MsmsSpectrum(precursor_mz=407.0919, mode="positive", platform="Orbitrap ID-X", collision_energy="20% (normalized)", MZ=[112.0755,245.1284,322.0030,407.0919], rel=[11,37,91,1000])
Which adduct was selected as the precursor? [M+H]+
Neutral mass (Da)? 406.0851
What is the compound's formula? C20H20Cl2N2O3
What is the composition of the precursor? C20H21Cl2N2O3+
Which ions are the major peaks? 322.0030 C15H10Cl2NO3+, 245.1284 C14H17N2O2+
Connectivity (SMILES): O=C(COc1ccc(Cl)cc1Cl)Nc1ccc(C(=O)N2CCCCC2)cc1
